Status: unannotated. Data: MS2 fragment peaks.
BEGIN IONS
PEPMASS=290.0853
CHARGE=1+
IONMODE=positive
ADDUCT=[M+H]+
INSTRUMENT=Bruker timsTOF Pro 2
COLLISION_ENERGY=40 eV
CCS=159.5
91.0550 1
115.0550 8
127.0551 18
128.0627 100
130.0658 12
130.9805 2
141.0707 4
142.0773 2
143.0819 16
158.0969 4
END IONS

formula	C15H15NO3S
groups	sulfonamide, benzene ring, furan
smiles	O=S(=O)(c1ccco1)N1Cc2ccccc2C2(CC2)C1
name	2'-(furan-2-sulfonyl)-2',3'-dihydro-1'H-spiro[cyclopropane-1,4'-isoquinoline]
